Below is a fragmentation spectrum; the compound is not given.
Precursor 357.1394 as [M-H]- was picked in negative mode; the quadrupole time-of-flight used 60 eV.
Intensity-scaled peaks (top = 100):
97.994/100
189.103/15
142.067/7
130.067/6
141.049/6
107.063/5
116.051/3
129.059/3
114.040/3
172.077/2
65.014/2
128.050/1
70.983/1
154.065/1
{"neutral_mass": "358.1463", "precursor_ion": "C18H21N4O2S-", "fragments": "189.103 C11H13N2O-; 142.067 C10H8N-; 141.049 C6H9N2S-; 130.067 C9H8N-; 97.994 C3H2N2S-", "formula": "C18H22N4O2S", "rdbe": "10", "groups": "alcohol; urea; benzene ring; indole; thiazole", "name": "1-[1-hydroxy-3-(1H-indol-3-yl)propan-2-yl]-3-(5-propyl-1,3-thiazol-2-yl)urea", "smiles": "c1(NC(=O)NC(CO)Cc2c[nH]c3ccccc23)ncc(CCC)s1"}
